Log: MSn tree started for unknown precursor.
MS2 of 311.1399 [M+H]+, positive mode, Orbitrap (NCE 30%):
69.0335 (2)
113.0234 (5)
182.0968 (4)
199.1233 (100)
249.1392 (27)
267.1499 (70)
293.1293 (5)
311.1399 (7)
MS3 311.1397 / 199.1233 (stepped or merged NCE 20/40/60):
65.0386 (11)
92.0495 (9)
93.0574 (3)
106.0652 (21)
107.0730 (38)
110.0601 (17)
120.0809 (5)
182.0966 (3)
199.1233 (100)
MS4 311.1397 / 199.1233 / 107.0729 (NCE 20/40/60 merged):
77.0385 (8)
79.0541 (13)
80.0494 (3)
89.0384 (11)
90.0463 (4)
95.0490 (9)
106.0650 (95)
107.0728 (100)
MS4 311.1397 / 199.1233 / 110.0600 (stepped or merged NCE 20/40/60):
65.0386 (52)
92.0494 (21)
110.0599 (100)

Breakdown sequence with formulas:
C18H19N2O3+, minus C5H4O3 gives C13H15N2+, minus C6H6N gives C7H9N+
1. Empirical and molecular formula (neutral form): C18H18N2O3
2. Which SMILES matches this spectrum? Cc1ccc(Cc2ccccn2)cc1NC(=O)C1(C(=O)O)CC1
